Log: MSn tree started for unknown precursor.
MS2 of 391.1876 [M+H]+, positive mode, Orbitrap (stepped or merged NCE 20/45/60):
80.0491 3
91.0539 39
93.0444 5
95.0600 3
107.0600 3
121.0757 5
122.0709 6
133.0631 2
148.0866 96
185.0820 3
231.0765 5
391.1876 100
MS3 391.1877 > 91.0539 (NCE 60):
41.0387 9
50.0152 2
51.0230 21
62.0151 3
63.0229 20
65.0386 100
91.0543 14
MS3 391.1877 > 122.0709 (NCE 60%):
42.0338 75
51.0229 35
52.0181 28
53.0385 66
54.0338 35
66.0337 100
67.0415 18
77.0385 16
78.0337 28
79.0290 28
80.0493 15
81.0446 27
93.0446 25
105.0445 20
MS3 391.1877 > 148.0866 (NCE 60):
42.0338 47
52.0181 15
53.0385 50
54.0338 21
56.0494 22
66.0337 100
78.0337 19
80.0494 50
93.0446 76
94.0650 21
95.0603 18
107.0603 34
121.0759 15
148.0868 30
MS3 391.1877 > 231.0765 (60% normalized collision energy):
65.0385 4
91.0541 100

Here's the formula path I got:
C21H23N6O2+ -(C14H16N6O2)-> C7H7+
C21H23N6O2+ -(C15H15N3O2)-> C6H8N3+
C21H23N6O2+ -(C13H13N3O2)-> C8H10N3+
1. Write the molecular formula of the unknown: C21H22N6O2
2. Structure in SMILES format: Cc1ccc(N2CC(N(C)C(=O)c3ccc(=O)n(Cc4ccccc4)n3)C2)nn1
